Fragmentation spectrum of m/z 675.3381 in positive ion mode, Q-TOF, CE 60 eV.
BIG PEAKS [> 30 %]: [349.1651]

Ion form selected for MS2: [2M+Na]+
Mass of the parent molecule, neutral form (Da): 326.1743
Which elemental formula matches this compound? C18H22N4O2
